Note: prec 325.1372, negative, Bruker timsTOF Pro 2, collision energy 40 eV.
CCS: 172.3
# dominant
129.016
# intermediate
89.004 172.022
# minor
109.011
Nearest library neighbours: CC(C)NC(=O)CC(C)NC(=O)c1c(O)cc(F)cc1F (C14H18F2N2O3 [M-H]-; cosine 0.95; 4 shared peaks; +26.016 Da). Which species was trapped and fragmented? [M-H]-. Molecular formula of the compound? C16H20F2N2O3. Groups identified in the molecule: amide, phenol, benzene ring, aryl fluoride. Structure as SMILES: c1(F)cc(F)cc(O)c1C(=O)NCCC(=O)N1CCCCCC1.
